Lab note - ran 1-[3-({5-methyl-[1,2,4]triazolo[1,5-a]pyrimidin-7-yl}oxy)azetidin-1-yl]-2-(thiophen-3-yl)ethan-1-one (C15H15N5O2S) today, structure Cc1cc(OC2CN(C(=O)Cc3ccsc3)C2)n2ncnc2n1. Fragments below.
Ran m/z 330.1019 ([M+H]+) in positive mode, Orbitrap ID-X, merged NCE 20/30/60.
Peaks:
330.1019 87
206.1036 11
189.0770 9
180.0478 11
151.0613 24
123.0261 16
97.0104 24
56.0493 100
